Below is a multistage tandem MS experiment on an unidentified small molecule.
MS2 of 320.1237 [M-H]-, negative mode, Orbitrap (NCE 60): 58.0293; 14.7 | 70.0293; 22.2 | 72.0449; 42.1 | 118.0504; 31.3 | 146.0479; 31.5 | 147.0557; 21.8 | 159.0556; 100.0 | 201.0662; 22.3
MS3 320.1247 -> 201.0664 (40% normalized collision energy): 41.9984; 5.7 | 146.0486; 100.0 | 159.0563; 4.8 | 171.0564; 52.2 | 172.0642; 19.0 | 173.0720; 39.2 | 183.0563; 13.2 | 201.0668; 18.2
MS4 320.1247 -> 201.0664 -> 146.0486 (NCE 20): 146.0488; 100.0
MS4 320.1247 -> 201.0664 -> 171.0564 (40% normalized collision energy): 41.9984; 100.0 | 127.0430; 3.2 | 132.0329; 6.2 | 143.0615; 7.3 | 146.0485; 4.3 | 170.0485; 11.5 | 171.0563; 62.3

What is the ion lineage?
C15H18N3O5- -(C4H9NO3)-> C11H9N2O2- -(C3H3O)-> C8H6N2O-
C15H18N3O5- -(C4H9NO3)-> C11H9N2O2- -(CH2O)-> C10H7N2O-
1. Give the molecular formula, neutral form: C15H19N3O5
2. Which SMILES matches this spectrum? CC(O)(CNC(=O)CCCc1ccc2[nH]c(=O)[nH]c2c1)C(=O)O
